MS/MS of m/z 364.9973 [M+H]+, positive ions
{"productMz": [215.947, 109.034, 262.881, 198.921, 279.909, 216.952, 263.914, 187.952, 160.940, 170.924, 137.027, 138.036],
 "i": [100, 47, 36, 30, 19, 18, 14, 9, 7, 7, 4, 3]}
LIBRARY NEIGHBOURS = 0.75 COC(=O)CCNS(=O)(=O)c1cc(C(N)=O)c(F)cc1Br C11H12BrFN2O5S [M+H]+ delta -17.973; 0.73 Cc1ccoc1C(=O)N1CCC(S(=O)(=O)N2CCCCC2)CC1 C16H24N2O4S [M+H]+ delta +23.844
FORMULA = C12H14BrFN2O3S
SMILES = CCC1CC1NS(=O)(=O)c1cc(C(N)=O)c(F)cc1Br
NAME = 4-bromo-5-{[(1R,2R)-2-ethylcyclopropyl]sulfamoyl}-2-fluorobenzamide
INSTRUMENT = Bruker timsTOF Pro 2
COLLISION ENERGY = 40 eV
CCS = 176.4
